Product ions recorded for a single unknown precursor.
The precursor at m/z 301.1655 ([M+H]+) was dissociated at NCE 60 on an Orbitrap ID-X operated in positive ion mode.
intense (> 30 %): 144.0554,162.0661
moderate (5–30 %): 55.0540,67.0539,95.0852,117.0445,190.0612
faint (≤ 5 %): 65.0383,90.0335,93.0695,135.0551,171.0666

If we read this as [M+H]+, the neutral should be 301.1655 - 1.0073 = 300.1582 Da.
My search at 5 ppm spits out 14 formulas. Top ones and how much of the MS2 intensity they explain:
C16H20N4O2 -1.3 ppm, 100%
C11H21ClN8 +1.5 ppm, 68%
C15H24O6 +3.1 ppm, 23%
C9H20N10S -3.6 ppm, 29%
C9H17FN10O +3.8 ppm, 71%
C16H20N4O2 (-1.3 ppm, RDBE 9) gives the best fit to the product ions.
How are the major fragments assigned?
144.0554 C8H6N3+, loss of C8H15NO2
117.0445 C7H5N2+, loss of C9H16N2O2
95.0852 C7H11+, loss of C9H10N4O2
67.0539 C5H7+, loss of C11H14N4O2
55.0540 C4H7+, loss of C12H14N4O2
Substructure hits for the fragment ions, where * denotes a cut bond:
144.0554 *c1ccc(-c2cn[nH]c2)cn1
95.0852 *CC1CCC(*)CC1
Structure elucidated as O=C(NC1CCC(CO)CC1)c1ccc(-c2cn[nH]c2)cn1; its formula is C16H20N4O2.
